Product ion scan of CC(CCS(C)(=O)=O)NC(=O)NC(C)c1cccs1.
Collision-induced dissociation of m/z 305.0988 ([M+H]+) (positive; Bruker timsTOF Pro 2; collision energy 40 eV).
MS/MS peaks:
Weak (≤ 5 %): m/z 67.054, 78.047, 152.075 [C5H14NO2S+]
Medium (5–30 %): m/z 77.039, 81.001 [CH5O2S+], 113.023, 135.049 [C5H11O2S+]
Strong (> 30 %): m/z 111.027 [C6H7S+]
CCS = 163.9
